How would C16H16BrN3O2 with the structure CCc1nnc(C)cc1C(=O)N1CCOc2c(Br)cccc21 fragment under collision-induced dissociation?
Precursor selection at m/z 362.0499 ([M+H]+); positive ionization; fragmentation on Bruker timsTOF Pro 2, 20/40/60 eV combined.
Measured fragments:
-----
77.0394 <6> (C6H5+)
80.0502 <3>
91.0550 <4> (C7H7+)
94.0533 <4> (C5H6N2+)
121.0765 <60> (C7H9N2+)
122.0839 <35> (C7H10N2+)
149.0714 <15> (C8H9N2O+)
151.0870 <5> (C8H11N2O+)
334.0555 <2> (C15H17BrN3O+)
362.0507 <100> (C16H17BrN3O2+)
-----
Ion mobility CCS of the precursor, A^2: 174.7
